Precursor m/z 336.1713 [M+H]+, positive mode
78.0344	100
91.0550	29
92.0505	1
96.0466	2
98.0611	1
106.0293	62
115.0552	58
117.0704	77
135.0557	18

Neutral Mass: 335.1634
Formula: C20H21N3O2
Fragments: 117.0704 C9H9+; 115.0552 C9H7+; 106.0293 C6H4NO+; 91.0550 C7H7+; 78.0344 C5H4N+
Smiles: O=C(NCC(=O)N(C1CC1)C1CCc2ccccc21)c1ccccn1
Name: N-cyclopropyl-N-(2,3-dihydro-1H-inden-1-yl)-2-[(pyridin-2-yl)formamido]acetamide
Instrument: Bruker timsTOF Pro 2
Collision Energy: 60 eV
Ccs: 250.7
